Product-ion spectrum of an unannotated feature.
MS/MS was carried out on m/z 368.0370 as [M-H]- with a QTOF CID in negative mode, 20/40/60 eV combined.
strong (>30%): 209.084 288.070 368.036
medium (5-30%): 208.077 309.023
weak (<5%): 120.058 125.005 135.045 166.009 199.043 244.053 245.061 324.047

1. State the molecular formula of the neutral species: C16H16ClNO5S
2. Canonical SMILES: COc1cc(C)c(S(=O)(=O)Nc2ccc(Cl)c(C(=O)O)c2)cc1C
3. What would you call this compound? 2-chloro-5-(4-methoxy-2,5-dimethylbenzenesulfonamido)benzoic acid
